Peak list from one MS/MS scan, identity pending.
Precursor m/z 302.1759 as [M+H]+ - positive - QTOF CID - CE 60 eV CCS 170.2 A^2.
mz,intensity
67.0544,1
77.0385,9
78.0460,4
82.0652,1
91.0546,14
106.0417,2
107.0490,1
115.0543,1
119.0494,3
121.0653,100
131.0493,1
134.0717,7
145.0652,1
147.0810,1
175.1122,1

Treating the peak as [M+H]+ leaves a neutral of 302.1759 - 1.0073 = 301.1686 Da.
formula_candidates=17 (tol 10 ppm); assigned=C18H23NO3; error=+2.8 ppm; rdbe=8
Sub-formulas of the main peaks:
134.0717 C9H10O+, loss of C9H14NO2
121.0653 C8H9O+, loss of C10H15NO2
119.0494 C8H7O+, loss of C10H17NO2
91.0546 C7H7+, loss of C11H17NO3
78.0460 C6H6+, loss of C12H18NO3
77.0385 C6H5+, loss of C12H19NO3; phenyl
For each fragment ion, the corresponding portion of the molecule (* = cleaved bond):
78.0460 *c1ccc(*)cc1
77.0385 *c1ccc(*)cc1
So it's COc1ccc(C2(C(=O)N3CCC34COC4)CCCC2)cc1, which fits C18H23NO3.
Positional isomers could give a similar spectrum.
